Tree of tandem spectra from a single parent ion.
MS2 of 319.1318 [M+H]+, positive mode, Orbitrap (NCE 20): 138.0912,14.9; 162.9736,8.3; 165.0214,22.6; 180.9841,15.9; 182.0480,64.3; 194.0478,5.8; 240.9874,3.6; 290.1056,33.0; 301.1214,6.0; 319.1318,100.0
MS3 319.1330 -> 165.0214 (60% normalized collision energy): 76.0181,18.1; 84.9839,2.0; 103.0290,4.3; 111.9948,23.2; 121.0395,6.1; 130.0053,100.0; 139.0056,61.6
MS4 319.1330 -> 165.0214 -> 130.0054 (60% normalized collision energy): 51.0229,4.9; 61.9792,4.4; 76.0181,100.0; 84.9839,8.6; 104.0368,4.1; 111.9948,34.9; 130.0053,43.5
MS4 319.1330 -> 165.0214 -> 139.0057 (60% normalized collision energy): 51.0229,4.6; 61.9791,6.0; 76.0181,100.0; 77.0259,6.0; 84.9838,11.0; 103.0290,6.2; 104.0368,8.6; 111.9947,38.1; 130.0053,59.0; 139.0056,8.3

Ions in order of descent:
C16H20ClN4O+ -(C8H14N2O)-> C8H6ClN2+ -(C2H2)-> C6H4ClN2+
FORMULA	C16H19ClN4O
SMILES	O=C(NCc1cn2cc(Cl)ccc2n1)C1CC12CCNCC2
